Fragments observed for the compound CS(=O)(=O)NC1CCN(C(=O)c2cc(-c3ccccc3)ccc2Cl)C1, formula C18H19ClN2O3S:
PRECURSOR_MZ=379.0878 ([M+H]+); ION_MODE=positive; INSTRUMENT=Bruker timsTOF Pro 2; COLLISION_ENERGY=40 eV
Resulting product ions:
152.063 (29) = C12H8+
187.031 (6) = C12H8Cl+
215.026 (100) = C13H8ClO+
